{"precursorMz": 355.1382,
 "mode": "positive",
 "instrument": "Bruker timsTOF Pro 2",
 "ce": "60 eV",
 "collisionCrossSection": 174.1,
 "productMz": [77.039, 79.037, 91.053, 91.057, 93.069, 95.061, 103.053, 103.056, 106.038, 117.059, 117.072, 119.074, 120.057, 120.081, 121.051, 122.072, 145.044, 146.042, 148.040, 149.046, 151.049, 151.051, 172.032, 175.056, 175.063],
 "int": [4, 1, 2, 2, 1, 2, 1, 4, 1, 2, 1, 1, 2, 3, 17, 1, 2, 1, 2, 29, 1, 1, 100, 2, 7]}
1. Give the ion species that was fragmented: [M+H]+
2. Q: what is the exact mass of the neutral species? 354.1304
3. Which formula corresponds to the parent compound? C16H17F3N4O2
4. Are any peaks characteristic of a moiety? 77.039 = phenyl
5. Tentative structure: Cn1cc(NC(=O)N2CCOCC2c2ccccc2)c(C(F)(F)F)n1
6. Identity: N-[1-methyl-3-(trifluoromethyl)-1H-pyrazol-4-yl]-3-phenylmorpholine-4-carboxamide
